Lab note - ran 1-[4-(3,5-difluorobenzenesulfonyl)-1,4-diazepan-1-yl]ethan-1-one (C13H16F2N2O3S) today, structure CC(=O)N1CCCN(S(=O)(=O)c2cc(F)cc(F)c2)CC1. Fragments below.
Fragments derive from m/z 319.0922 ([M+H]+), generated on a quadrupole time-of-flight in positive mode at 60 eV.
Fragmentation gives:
mz = 68.050 70.066 82.066 85.076 99.092 113.020 131.031 141.026 176.982 220.024
Height = 4 7 4 10 100 76 3 10 17 3
ion = [C4H6N+] [C4H8N+] [C5H8N+] [C4H9N2+] [C5H11N2+] [C6H3F2+] - - [C6H3F2O2S+] [C8H8F2NO2S+]
Collision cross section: 164.4
